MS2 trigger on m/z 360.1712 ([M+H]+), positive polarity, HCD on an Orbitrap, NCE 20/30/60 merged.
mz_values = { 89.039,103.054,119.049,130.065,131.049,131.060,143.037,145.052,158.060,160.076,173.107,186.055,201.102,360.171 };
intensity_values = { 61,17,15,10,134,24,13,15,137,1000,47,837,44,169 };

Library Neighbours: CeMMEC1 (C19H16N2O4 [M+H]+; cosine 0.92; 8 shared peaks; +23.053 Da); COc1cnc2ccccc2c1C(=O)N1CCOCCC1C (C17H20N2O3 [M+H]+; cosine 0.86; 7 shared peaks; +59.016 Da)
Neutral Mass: 359.1634
Candidate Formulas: C17H24F3N3S (-1.1 ppm), C22H21N3O2 (+1.5 ppm), C12H19F2N9O2 (+2.6 ppm), C14H31ClNO5P (+3.0 ppm), C12H27FN3O6P (+4.9 ppm); 34 CHNOPSFCl formulas within 5 ppm
Formula: C22H21N3O2
Fragments: 201.102 C12H13N2O+; 186.055 C11H8NO2+; 173.107 C11H13N2+; 160.076 C10H10NO+; 158.060 C10H8NO+
Smiles: CC(C)n1ccc2c(NC(=O)c3cn(C)c(=O)c4ccccc34)cccc21
